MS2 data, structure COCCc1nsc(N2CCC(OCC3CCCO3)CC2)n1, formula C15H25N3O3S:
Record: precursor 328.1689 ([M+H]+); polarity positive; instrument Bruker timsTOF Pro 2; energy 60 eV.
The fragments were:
strong (>30%): 86.0066 87.0018 [C2H3N2S+] 140.0281 [C5H6N3S+]
medium (5-30%): 80.0503 [C5H6N+] 81.0457 82.0659 [C5H8N+] 92.0502 [C6H6N+] 93.0452 108.0686 109.0763 113.0175 [C4H5N2S+] 114.0378 141.0492 166.0441 [C7H8N3S+] 194.0750 [C9H12N3S+]
weak (<5%): 67.0422 [C4H5N+] 85.0110 87.0273 107.0613
CCS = 177.4
